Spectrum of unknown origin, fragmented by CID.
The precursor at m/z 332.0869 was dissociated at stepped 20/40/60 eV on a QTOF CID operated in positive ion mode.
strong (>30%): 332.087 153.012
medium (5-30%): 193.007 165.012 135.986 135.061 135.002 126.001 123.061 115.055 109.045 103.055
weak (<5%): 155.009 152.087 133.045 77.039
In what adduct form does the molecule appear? [M+H]+. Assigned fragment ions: 193.007 C8H5N2O2S+, 165.012 C7H5N2OS+, 152.087 C9H11FN+, 135.986 C6H2NOS+, 135.002 C6H3N2S+, 123.061 C8H8F+, 109.045 C7H6F+, 103.055 C8H7+. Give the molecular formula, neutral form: C16H14FN3O2S. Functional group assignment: amide, benzene ring, thiophene, pyrimidine, aryl fluoride. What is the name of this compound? N-[2-(4-fluorophenyl)ethyl]-2-{4-oxo-3H,4H-thieno[3,2-d]pyrimidin-3-yl}acetamide. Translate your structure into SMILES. O=C(Cn1cnc2ccsc2c1=O)NCCc1ccc(F)cc1.
